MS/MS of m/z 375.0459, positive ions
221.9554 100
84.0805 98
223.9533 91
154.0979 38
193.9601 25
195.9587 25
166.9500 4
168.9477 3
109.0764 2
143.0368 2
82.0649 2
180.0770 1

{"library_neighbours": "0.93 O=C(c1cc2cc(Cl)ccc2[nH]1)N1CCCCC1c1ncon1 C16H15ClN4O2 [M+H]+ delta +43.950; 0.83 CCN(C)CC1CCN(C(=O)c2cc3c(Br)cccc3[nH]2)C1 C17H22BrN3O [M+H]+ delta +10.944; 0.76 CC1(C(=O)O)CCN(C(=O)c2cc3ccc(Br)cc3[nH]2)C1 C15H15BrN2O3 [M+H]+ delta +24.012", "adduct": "[M+H]+", "formula": "C16H15BrN4O2", "fragments": "221.9554 C9H5BrNO+; 193.9601 C8H5BrN+; 154.0979 C7H12N3O+; 84.0805 C5H10N+", "smiles": "O=C(c1[nH]c2ccccc2c1Br)N1CCCCC1c1ncon1", "instrument": "Bruker timsTOF Pro 2", "collision_energy": "40 eV", "ccs": "172.2"}
